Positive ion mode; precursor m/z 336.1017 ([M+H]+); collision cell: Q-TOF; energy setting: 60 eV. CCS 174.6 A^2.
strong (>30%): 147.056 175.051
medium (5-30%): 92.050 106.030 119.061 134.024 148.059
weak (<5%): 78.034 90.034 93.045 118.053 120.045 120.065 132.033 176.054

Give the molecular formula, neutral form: C15H17N3O4S. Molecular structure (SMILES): Cn1cc(C(=O)N2CC3CS(=O)(=O)CC3C2)c(-c2ccoc2)n1.
